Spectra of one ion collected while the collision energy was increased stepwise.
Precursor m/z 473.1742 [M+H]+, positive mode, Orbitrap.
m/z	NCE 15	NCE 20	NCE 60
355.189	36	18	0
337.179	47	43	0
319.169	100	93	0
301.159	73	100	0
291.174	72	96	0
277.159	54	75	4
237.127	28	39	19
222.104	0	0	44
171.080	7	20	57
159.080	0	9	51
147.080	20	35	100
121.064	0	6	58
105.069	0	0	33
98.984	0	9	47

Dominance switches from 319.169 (C22H23O2+) to 147.080 (C10H11O+) across the collision energy range.
{"fragments": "355.189 C22H27O4+, 337.179 C22H25O3+, 319.169 C22H23O2+, 277.159 C20H21O+, 237.127 C17H17O+, 222.104 C16H14O+, 171.080 C12H11O+, 159.080 C11H11O+", "formula": "C22H30FO8P", "smiles": "CC1CC2C3CCC4=CC(=O)C=CC4(C)C3(F)C(O)CC2(C)C1(O)C(=O)COP(=O)(O)O"}
